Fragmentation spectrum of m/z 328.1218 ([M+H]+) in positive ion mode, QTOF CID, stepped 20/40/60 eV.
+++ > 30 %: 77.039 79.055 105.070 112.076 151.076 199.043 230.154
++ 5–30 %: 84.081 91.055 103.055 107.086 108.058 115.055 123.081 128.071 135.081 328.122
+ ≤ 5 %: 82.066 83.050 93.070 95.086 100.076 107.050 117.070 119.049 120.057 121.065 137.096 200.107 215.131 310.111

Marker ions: 77.039 = phenyl. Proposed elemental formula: C15H21NO5S. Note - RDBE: 6. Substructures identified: carboxylic acid; methoxy; sulfonamide; benzene ring; pyrrolidine. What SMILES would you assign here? COc1cc(C)cc(C)c1S(=O)(=O)N1CC(C)C(C(=O)O)C1.
